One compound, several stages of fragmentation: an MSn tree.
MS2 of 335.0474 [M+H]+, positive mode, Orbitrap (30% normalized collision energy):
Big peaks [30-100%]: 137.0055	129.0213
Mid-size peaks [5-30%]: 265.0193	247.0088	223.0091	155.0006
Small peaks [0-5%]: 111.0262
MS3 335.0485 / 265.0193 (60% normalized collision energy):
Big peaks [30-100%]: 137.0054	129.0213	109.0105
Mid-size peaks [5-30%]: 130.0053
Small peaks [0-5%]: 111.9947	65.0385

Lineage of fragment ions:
C13H12ClN6OS+, minus CH2N4 gives C12H10ClN2OS+
formula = C13H11ClN6OS
smiles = O=C(CC(c1ccsc1)n1cnnn1)Nc1ccc(Cl)cn1
